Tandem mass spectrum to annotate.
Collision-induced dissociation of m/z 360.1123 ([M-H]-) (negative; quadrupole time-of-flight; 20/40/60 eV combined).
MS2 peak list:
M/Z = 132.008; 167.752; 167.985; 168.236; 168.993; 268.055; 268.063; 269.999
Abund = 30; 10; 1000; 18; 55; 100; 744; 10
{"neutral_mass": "361.1193", "precursor_ion": "C18H19ClN3O3-", "fragments": "268.063 C15H11ClN3-, 167.985 C7H3ClNO2-", "formula": "C18H20ClN3O3", "rdbe": "10", "groups": "amide; primary amine; benzene ring; pyridine; aryl chloride", "smiles": "NC(C(=O)Nc1ccc(OCc2cccnc2)c(Cl)c1)C1CCCO1"}
